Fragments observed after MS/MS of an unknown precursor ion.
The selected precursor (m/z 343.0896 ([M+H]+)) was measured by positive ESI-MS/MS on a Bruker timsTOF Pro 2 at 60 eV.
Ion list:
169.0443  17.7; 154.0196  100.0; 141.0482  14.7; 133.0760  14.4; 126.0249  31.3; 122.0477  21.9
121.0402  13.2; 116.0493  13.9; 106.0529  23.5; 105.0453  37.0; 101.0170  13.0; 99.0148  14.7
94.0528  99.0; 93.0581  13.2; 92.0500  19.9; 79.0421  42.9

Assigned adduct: [M+H]+. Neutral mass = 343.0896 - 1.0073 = 342.0823 Da.
Exam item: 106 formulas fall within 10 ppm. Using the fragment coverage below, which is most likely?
C13H18N4O3S2 +0.9 ppm, 100%
C21H14N2OS -1.1 ppm, 100%
C15H13F3N2O4 -1.2 ppm, 100%
C18H12F2N2O3 +2.1 ppm, 100%
C21H14N2OS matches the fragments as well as C13H18N4O3S2; still, the formula is C13H18N4O3S2 (+0.9 ppm, RDBE 7).
How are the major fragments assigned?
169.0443 C7H9N2OS+, loss of C6H10N2O2S
141.0482 C6H9N2S+, loss of C7H10N2O3S
101.0170 C3H5N2S+, loss of C10H14N2O3S
94.0528 C5H6N2+, loss of C8H13N2O3S2
93.0581 C6H7N+, loss of C7H12N3O3S2
92.0500 C6H6N+, loss of C7H13N3O3S2
79.0421 C5H5N+, loss of C8H14N3O3S2
Fragments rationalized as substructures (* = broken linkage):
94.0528 *c1cn(C)c(C)n1
93.0581 *Nc1cccc(*)c1
92.0500 *Nc1cccc(*)c1
Match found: C13H18N4O3S2 / Cc1nc(S(=O)(=O)Nc2cccc(N=S(C)(C)=O)c2)cn1C
